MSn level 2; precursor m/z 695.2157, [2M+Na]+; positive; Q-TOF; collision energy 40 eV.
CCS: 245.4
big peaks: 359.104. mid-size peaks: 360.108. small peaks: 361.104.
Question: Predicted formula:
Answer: C16H20N2O4S
Question: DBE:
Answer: 8
